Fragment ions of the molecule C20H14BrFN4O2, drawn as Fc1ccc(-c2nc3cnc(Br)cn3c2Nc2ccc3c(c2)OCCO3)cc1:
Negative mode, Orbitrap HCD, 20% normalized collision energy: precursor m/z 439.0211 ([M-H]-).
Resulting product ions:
>30%	439.021
5-30%	78.919, 410.990
<5%	409.011
